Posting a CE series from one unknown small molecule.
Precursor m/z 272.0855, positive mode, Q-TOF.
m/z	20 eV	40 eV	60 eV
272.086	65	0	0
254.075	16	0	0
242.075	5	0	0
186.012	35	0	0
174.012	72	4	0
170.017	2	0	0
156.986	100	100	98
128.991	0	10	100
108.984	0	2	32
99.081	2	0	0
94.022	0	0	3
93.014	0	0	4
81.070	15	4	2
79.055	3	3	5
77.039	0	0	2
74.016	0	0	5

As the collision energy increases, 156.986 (C7H3ClFO+) gives way to 128.991 (C6H3ClF+) as the dominant ion.
1. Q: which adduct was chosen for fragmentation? [M+H]+
2. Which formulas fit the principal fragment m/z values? 254.075 C13H14ClFNO+; 186.012 C8H6ClFNO+; 174.012 C7H6ClFNO+; 156.986 C7H3ClFO+; 128.991 C6H3ClF+; 108.984 C6H2Cl+; 81.070 C6H9+
3. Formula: C13H15ClFNO2
4. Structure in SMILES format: O=C(NCCC1CCCO1)c1ccc(Cl)cc1F
